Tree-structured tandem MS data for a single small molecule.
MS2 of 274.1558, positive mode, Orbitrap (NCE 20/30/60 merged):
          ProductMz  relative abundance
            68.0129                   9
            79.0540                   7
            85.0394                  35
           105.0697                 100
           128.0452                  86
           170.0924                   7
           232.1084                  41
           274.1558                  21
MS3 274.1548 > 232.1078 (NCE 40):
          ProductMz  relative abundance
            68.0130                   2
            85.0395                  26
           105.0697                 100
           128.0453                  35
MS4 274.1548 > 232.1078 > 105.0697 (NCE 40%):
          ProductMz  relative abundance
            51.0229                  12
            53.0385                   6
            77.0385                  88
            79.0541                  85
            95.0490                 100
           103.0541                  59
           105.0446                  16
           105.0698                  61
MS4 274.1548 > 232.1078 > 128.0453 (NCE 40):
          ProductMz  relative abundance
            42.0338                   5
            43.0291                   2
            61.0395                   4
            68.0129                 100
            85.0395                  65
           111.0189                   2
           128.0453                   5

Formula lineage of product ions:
C15H20N3O2+ -(C3H6)-> C12H14N3O2+ -(C4H5N3O2)-> C8H9+
C15H20N3O2+ -(C3H6)-> C12H14N3O2+ -(C8H8)-> C4H6N3O2+
Adduct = [M+H]+
Formula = C15H19N3O2
Name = Mavacamten
Smiles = CC(Nc1cc(=O)n(C(C)C)c(=O)[nH]1)c1ccccc1
